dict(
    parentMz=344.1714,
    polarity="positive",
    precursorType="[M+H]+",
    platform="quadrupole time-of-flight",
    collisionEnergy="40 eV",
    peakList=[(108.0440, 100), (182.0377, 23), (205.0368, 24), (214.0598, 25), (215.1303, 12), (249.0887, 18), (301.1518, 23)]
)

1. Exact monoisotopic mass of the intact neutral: 343.1644
2. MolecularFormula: C17H21N5O3
3. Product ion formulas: 215.1303 C12H15N4+, 214.0598 C11H8N3O2+, 108.0440 C6H6NO+
4. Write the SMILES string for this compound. CN1C(=O)CCC(NC(=O)c2cc(C3CC3)no2)C1c1ccnn1C
